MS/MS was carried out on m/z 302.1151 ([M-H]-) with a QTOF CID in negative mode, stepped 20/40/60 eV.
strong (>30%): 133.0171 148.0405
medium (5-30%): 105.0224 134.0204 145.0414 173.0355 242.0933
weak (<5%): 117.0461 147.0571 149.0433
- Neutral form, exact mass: 303.1219
- formula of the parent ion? C15H16N3O4-
- Assigned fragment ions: 148.0405 C8H6NO2-; 133.0171 C7H3NO2-; 105.0224 C6H3NO-
- Assignment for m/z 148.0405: C8H6NO2-
- To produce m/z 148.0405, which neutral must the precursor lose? C7H10N2O2
- MolecularFormula: C15H17N3O4
- In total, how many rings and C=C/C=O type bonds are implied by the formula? 9
- Notes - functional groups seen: amide; lactam; methoxy; nitrile; benzene ring
- 2D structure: COc1cc(C#N)ccc1OCC(=O)NC1CC(=O)N(C)C1
